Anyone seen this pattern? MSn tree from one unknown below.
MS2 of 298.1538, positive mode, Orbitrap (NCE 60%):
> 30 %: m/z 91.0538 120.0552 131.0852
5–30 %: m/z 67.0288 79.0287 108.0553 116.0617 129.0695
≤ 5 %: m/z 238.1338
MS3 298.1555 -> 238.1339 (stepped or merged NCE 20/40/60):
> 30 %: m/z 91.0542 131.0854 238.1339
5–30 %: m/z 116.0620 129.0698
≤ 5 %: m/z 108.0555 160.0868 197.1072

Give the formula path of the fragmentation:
C17H20N3O2+ -(C2H4O2)-> C15H16N3+
Fragmented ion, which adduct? [M+H]+. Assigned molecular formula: C17H19N3O2. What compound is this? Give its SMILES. COC(=O)c1cc(C)nc(N2CCC(c3ccccc3)C2)n1.
